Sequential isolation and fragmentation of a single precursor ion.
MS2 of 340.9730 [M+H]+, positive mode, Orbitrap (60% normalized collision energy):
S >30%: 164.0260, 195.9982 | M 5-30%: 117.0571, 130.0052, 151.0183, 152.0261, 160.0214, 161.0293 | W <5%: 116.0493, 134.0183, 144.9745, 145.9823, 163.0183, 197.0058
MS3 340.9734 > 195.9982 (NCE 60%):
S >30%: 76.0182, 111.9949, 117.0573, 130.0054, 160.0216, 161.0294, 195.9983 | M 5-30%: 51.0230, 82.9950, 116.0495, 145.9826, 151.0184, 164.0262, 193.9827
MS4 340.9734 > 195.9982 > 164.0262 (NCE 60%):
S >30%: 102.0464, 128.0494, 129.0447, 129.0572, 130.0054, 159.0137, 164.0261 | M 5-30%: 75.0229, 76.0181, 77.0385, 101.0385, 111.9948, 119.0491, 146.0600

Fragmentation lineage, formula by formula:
C14H11Cl2N2S2+ -(C5H4ClNS)-> C9H7ClNS+ -(S)-> C9H7ClN+
{"formula": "C14H10Cl2N2S2", "smiles": "Clc1ccc(SCC#CCSc2ccc(Cl)cn2)nc1", "name": "5-chloro-2-({4-[(5-chloro-2-pyridinyl)sulfanyl]-2-butynyl}sulfanyl)pyridine"}
